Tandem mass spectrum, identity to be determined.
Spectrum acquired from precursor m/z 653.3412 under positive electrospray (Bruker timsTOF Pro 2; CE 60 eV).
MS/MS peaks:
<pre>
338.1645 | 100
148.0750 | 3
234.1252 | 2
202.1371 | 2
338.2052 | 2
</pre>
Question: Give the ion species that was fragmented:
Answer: [2M+Na]+
Question: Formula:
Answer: C18H22FN3O
Question: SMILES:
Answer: Cc1cnn(CC2CCCCN2C(=O)Cc2cccc(F)c2)c1
